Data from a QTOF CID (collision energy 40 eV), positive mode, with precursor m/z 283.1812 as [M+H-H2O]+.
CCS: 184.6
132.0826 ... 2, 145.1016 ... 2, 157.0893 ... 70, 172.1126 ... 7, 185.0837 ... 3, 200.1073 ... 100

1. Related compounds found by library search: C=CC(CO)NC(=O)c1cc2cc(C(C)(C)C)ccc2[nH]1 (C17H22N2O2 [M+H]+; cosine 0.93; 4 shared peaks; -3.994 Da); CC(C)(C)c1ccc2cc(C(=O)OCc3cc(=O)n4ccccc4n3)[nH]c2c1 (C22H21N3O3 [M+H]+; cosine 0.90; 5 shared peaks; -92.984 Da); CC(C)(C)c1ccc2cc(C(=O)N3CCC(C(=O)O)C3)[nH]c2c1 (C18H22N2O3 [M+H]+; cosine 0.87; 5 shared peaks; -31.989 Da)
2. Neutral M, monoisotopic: 300.1838
3. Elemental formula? C18H24N2O2
4. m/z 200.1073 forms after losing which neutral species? C5H9N
5. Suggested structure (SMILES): CC(O)C1(NC(=O)c2cc3cc(C(C)(C)C)ccc3[nH]2)CC1
